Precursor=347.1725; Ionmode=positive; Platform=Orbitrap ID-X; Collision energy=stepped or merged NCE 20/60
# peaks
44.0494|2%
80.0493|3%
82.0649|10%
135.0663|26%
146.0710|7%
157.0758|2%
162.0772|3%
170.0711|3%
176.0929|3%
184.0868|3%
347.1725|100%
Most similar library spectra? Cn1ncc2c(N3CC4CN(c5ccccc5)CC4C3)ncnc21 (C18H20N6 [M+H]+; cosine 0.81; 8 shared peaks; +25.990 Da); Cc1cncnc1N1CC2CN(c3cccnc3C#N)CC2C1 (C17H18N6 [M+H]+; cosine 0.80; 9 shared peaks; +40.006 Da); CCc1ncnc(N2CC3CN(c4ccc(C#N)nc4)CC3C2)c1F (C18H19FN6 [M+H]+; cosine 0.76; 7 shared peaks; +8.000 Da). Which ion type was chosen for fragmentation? [M+H]+. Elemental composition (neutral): C18H18N8. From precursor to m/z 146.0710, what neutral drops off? C10H11N5. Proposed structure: c1(N2CC3CN(c4ccc5nnc(C)n5n4)CC3C2)cccnc1C#N.
